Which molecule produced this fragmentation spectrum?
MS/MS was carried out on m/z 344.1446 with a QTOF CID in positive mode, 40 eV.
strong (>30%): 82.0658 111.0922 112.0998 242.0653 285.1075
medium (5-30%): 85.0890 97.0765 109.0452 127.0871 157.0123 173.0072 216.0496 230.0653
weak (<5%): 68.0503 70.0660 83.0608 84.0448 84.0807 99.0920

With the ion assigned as [M+H]+, the free molecule has mass 344.1446 - 1.0073 = 343.1373.
Of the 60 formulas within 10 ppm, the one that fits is C15H22FN3O3S (+2.1 ppm, RDBE 6).
Product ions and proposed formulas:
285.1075 C13H18FN2O2S+, loss of C2H5NO
242.0653 C11H13FNO2S+, loss of C4H10N2O
112.0998 C6H12N2+, loss of C9H11FNO3S
111.0922 C6H11N2+, loss of C9H12FNO3S
82.0658 C5H8N+, loss of C10H15FN2O3S
Explained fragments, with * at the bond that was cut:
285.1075 *CN1CCCN(S(=O)(=O)c2cc(C)cc(F)c2)CC1
112.0998 *CN1CCCN(*)CC1
111.0922 *CN1CCCN(*)CC1
Record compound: 2-[4-(3-fluoro-5-methylbenzenesulfonyl)-1,4-diazepan-1-yl]-N-methylacetamide [C15H22FN3O3S] c1c(C)cc(F)cc1S(=O)(=O)N1CCCN(CC(=O)NC)CC1
